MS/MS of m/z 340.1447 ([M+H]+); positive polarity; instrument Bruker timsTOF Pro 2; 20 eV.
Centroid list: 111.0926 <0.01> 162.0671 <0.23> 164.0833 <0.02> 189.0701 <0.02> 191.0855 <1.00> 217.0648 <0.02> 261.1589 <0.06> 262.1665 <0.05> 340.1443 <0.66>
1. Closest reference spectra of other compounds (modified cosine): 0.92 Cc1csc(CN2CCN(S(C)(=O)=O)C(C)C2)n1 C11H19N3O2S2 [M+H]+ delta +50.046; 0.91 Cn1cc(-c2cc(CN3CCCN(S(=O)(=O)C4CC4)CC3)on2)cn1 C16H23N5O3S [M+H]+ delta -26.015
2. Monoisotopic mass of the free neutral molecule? 339.1365
3. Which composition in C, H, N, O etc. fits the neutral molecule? C14H21N5O3S
4. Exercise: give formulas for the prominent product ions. 261.1589 C13H19N5O+, 191.0855 C7H15N2O2S+, 162.0671 C8H8N3O+
5. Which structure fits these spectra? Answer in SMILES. O=S(C)(=O)N1CCN(Cc2cc(-c3cnn(C)c3)no2)CC1C
